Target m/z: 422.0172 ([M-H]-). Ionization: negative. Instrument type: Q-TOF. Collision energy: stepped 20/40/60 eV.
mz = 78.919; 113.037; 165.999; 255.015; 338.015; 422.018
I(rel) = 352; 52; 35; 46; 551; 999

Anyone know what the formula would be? C17H18BrN3O3S. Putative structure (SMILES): CC(NC(=O)CNC(=O)CNC(=O)c1cccs1)c1ccccc1Br. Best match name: N-[1-(2-bromophenyl)ethyl]-2-{2-[(thiophen-2-yl)formamido]acetamido}acetamide.
